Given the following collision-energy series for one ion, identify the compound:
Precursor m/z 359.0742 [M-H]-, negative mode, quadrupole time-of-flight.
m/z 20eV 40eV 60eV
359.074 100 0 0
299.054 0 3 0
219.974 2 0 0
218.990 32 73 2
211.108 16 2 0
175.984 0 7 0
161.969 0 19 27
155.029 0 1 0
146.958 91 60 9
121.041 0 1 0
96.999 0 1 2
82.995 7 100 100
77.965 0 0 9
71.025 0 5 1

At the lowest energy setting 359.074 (C14H19N2O5S2-) is the base peak; at the highest, 82.995 (C4H3S-) is.
- Which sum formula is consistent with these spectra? C14H20N2O5S2
- Identify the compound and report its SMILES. O=C(O)CC1(NC(=O)CNS(=O)(=O)c2cccs2)CCCCC1
- Name: 2-{1-[2-(thiophene-2-sulfonamido)acetamido]cyclohexyl}acetic acid
